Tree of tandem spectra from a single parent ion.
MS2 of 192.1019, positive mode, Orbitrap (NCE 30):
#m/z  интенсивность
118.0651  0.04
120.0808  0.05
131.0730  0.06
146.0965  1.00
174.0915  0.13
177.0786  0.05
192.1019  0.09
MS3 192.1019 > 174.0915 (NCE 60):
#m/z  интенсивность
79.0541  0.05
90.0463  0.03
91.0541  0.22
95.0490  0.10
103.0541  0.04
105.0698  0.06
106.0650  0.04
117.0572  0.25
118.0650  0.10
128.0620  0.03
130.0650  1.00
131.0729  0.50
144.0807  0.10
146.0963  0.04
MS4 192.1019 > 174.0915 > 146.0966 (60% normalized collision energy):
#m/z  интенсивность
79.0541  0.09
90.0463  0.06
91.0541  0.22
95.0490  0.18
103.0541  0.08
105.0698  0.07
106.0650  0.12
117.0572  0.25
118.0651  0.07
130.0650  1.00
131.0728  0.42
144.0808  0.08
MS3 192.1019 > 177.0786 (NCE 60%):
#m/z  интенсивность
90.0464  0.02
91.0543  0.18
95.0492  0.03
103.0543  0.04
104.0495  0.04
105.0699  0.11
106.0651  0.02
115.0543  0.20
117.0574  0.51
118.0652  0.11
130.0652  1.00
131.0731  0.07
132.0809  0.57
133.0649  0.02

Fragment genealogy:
C11H14NO2+ -(H2O)-> C11H12NO+ -(CO)-> C10H12N+
C11H14NO2+ -(CH3)-> C10H11NO2+
- How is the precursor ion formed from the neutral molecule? [M+H]+
- Which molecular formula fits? C11H13NO2
- Predicted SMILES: CN1CC(C(=O)O)Cc2ccccc21
- What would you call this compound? 1-methyl-1,2,3,4-tetrahydroquinoline-3-carboxylic acid
